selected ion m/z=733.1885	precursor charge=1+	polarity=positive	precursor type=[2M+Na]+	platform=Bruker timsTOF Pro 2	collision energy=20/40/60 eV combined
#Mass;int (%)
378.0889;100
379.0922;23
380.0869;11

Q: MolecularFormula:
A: C18H17N3O3S
